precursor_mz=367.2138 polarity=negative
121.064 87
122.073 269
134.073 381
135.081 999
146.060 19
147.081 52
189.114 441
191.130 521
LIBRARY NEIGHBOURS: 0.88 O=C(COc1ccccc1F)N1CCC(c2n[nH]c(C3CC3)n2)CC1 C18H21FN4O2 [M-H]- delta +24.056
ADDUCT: [M-H]-
FORMULA: C21H28N4O2
SMILES: Cc1cc(C)c(OCC(=O)N2CCCC(c3n[nH]c(C4CC4)n3)C2)c(C)c1
INSTRUMENT: Bruker timsTOF Pro 2
COLLISION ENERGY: 60 eV
CCS: 204.3
